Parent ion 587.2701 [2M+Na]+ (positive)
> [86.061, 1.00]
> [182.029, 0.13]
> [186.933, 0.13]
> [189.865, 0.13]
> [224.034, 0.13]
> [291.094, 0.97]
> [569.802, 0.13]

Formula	C14H22N2O2S
Precursor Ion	C28H44N4NaO4S2+
Groups	amide; methoxy; thiazole
Smiles	COCC1CCC1NC(=O)CCCc1csc(C)n1
Name	N-[(1R,2S)-2-(methoxymethyl)cyclobutyl]-4-(2-methyl-1,3-thiazol-4-yl)butanamide
Instrument	Bruker timsTOF Pro 2
Collision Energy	20/40/60 eV combined
Ccs	230.9
